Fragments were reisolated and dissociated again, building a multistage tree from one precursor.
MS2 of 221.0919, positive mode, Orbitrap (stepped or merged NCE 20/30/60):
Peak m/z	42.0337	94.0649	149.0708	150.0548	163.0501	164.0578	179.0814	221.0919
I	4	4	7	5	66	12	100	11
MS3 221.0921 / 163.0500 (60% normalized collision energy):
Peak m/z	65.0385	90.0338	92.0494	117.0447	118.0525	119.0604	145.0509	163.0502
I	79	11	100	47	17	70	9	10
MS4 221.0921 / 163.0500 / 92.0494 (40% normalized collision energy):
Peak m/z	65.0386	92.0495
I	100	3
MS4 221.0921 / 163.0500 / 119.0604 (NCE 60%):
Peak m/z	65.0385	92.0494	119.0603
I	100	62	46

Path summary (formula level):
C11H13N2O3+, minus C3H6O gives C8H7N2O2+, minus C2HNO2 gives C6H6N+
C11H13N2O3+, minus C3H6O gives C8H7N2O2+, minus CO2 gives C7H7N2+
adduct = [M+H]+
formula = C11H12N2O3
smiles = CN1CCC(=O)Nc2cc(C(=O)O)ccc21
